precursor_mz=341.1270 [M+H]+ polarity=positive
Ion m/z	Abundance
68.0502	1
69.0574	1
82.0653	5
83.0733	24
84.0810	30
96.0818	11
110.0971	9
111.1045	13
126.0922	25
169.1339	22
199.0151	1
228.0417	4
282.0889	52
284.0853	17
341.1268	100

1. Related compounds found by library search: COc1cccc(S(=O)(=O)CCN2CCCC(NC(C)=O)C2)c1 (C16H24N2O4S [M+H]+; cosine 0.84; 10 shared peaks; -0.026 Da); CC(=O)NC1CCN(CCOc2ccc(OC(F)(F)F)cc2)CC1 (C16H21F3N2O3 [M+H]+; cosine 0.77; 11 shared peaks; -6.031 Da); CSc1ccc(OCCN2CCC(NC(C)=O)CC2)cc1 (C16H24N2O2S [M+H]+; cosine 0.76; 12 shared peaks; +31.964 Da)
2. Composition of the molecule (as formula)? C16H21ClN2O4
3. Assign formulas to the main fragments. 282.0889 C14H17ClNO3+; 169.1339 C9H17N2O+; 126.0922 C7H12NO+; 84.0810 C5H10N+; 83.0733 C5H9N+
4. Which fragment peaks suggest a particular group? 84.0810 = tetrahydropyridinium (piperidine type)
5. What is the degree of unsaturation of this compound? 7
6. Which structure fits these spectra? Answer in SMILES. CC(=O)NC1CCCN(CCOc2ccc(C(=O)O)cc2Cl)C1
7. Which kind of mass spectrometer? Bruker timsTOF Pro 2
8. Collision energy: 20/40/60 eV combined
9. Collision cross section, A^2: 179.5
